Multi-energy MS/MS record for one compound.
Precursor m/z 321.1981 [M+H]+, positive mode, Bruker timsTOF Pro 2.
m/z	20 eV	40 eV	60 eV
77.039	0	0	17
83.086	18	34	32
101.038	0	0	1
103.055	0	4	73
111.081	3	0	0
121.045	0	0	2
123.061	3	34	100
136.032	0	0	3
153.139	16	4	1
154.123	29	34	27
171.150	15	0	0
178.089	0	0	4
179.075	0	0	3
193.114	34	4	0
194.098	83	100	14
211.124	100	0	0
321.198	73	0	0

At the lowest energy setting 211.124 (C11H16FN2O+) is the base peak; at the highest, 123.061 (C8H8F+) is.
Identify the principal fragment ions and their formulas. 211.124 C11H16FN2O+; 194.098 C11H13FNO+; 193.114 C11H14FN2+; 171.150 C9H19N2O+; 154.123 C9H16NO+; 153.139 C9H17N2+; 123.061 C8H8F+; 103.055 C8H7+
Give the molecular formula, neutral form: C18H25FN2O2
Structure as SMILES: O=C(NCCNC(=O)C(C)c1cccc(F)c1)C1CCCCC1
What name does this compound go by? N-[2-(cyclohexylformamido)ethyl]-2-(3-fluorophenyl)propanamide
